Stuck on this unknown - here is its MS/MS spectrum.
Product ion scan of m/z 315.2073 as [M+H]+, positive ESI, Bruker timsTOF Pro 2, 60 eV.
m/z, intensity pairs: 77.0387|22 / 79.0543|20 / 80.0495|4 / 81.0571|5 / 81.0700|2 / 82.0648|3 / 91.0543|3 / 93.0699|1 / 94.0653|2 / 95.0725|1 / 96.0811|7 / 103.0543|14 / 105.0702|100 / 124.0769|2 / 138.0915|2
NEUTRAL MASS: 314.1994
PRECURSOR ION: C19H27N2O2+
FRAGMENTS: 105.0702 C8H9+, 103.0543 C8H7+, 96.0811 C6H10N+, 91.0543 C7H7+, 81.0571 C5H7N+, 80.0495 C5H6N+, 79.0543 C6H7+, 77.0387 C6H5+
DIAGNOSTIC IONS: 91.0543 = benzyl/tropylium, 77.0387 = phenyl
FORMULA: C19H26N2O2
GROUPS: amide; benzene ring
SMILES: CCC(C(=O)NC(C)Cc1ccccc1C)c1c(C)noc1C
